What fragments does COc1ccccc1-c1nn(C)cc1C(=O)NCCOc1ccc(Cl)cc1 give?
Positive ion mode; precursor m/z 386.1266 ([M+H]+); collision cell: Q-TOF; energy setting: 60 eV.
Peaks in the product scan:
strong (>30%): 200.059
medium (5-30%): 215.081 [C12H11N2O2+] 199.051 [C11H7N2O2+] 174.079 172.064 146.061 [C9H8NO+] 144.063 118.066 [C8H8N+]
weak (<5%): 199.074 187.087 [C11H11N2O+]
